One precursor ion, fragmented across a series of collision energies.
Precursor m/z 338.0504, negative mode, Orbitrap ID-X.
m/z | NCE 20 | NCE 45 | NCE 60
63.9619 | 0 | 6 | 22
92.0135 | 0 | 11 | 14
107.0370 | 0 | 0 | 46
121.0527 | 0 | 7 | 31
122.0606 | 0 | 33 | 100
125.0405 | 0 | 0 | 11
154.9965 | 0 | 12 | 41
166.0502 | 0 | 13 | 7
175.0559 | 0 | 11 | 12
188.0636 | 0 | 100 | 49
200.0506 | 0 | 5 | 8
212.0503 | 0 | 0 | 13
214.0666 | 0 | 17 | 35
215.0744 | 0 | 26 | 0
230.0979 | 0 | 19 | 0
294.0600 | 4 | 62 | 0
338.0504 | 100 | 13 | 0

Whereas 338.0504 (C15H13FNO5S-) is the most intense fragment under gentle conditions, 122.0606 (C7H8NO-) prevails under harsh ones.
Q: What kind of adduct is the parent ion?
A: [M-H]-
Q: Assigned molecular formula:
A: C15H14FNO5S
Q: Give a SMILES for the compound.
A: COc1cc(NS(=O)(=O)c2cc(F)ccc2C)ccc1C(=O)O
